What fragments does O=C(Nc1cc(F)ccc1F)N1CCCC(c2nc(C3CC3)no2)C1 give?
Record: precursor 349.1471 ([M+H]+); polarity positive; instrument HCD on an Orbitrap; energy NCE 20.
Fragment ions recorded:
strong (>30%): 220.1077 [C11H14N3O2+]
medium (5-30%): 192.1127 [C10H14N3O+] 109.0393 [C5H5N2O+]
weak (<5%): 349.1467 [C17H19F2N4O2+] 95.0600 [C5H7N2+] 94.0648 [C6H8N+] 84.0804 [C5H10N+]
